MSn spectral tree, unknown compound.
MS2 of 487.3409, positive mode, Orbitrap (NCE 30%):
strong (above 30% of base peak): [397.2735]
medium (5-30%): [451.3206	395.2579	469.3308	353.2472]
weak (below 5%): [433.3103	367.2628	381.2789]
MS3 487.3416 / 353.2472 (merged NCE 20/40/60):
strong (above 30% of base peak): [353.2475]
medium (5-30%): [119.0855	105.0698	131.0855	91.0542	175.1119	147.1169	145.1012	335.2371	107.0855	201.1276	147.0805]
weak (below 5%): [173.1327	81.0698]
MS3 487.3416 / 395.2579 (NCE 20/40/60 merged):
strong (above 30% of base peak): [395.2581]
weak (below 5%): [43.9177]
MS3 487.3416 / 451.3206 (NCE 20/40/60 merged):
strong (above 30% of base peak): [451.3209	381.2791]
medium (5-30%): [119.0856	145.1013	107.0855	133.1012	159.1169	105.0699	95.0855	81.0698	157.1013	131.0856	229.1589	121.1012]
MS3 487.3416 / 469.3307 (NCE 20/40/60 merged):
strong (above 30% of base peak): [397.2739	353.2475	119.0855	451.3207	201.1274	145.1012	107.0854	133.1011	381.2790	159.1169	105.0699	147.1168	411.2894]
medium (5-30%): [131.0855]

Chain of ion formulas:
C30H47O5+, minus C6H14O3 gives C24H33O2+
C30H47O5+, minus C4H12O2 gives C26H35O3+
C30H47O5+, minus H4O2 gives C30H43O3+
C30H47O5+, minus H2O gives C30H45O4+
1. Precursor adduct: [M+H]+
2. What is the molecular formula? C30H46O5
3. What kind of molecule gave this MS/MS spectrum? Prenol lipids / Triterpenoids
4. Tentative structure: CC(CC(O)C(O)C(C)(C)O)C1=C2C=CC3C4(C)CCC(=O)C(C)(C)C4CCC3(C)C2(C)CC1=O
5. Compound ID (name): 11-Anhydro-16-oxoalisol A
